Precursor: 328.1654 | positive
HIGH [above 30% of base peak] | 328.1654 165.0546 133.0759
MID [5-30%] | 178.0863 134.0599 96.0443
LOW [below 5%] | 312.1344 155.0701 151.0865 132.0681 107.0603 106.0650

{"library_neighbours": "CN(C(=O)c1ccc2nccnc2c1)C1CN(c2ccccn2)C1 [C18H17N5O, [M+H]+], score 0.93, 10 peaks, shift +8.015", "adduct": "[M+H]+", "neutral_mass": "327.1583", "formula": "C18H21N3O3", "smiles": "COc1ccc(C(=O)N(C)C2CN(c3ccccn3)C2)cc1OC", "instrument": "Orbitrap ID-X", "collision_energy": "stepped or merged NCE 20/45/60"}
